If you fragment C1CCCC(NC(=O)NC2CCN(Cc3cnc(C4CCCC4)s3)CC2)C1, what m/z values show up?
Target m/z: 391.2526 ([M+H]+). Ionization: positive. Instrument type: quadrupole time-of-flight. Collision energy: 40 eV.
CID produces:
strong (>30%): 166.070 [C9H12NS+]
medium (5-30%): 98.007 [C4H4NS+] 149.043 [C9H9S+]
weak (<5%): 100.023 [C4H6NS+] 124.023 [C6H6NS+] 292.149 [C15H22N3OS+] 88.022 133.090
Collision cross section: 204.8
